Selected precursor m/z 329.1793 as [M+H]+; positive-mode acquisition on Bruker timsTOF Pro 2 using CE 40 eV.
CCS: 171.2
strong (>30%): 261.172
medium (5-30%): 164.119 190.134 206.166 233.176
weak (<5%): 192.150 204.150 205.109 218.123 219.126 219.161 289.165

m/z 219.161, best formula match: C12H19N4+. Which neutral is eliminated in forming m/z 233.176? C2H2F2O2. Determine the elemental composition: C15H22F2N4O2. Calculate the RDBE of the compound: 6. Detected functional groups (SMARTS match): amide, piperidine. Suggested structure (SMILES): O=C(COC(F)F)N1CCCC(c2nnc3n2CCCCC3)C1.
